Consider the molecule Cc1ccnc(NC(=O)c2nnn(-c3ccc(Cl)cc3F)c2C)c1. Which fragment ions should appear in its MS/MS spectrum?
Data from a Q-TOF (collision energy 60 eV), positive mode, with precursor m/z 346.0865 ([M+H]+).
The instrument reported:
92.050 58
108.985 25
128.991 71
135.051 32
145.010 33
145.077 43
170.018 100
182.018 44
Collision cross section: 181.6
